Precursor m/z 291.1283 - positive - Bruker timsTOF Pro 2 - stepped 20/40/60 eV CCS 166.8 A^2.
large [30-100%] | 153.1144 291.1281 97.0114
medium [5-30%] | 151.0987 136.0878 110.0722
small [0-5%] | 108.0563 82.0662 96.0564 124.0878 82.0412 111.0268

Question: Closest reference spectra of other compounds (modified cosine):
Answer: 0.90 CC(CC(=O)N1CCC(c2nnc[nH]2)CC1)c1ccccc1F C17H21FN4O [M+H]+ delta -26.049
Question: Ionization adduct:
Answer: [M+H]+
Question: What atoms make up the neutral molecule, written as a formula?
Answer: C14H18N4OS
Question: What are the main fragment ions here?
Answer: 153.1144 C7H13N4+; 151.0987 C7H11N4+; 136.0878 C7H10N3+; 110.0722 C5H8N3+; 108.0563 C5H6N3+; 97.0114 C5H5S+; 96.0564 C4H6N3+; 82.0662 C5H8N+
Question: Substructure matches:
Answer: amide; piperidine; thiophene
Question: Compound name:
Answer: 3-(thiophen-2-yl)-1-[4-(4H-1,2,4-triazol-3-yl)piperidin-1-yl]propan-1-one
Question: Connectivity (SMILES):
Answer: [nH]1cnnc1C1CCN(C(=O)CCc2cccs2)CC1
